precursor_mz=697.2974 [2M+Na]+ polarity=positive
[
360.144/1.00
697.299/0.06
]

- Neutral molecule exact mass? 337.1539
- Determine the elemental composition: C18H19N5O2
- What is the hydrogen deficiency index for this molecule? 12
- Instrument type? Bruker timsTOF Pro 2
- Collision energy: 20 eV
- Collision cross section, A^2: 251.8
